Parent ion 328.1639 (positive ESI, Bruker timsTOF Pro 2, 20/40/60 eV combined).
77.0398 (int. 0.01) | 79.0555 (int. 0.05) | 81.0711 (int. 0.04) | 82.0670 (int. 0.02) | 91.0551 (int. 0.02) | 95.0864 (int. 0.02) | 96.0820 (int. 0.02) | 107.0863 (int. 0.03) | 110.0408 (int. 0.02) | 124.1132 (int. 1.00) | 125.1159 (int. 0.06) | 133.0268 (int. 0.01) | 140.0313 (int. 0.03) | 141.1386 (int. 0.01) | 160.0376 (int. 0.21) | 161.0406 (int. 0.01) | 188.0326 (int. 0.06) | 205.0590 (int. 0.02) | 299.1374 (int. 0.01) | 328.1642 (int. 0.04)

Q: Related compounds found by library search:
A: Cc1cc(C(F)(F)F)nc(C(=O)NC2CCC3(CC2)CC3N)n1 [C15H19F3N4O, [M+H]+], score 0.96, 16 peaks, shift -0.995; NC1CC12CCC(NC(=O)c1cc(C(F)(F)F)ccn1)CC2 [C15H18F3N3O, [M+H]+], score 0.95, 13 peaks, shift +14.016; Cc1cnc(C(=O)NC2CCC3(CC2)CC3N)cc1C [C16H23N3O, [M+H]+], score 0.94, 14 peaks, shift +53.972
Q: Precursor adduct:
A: [M+H]+
Q: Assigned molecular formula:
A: C16H20F3N3O
Q: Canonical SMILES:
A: NC1CC12CCC(NC(=O)Cc1cccc(C(F)(F)F)n1)CC2
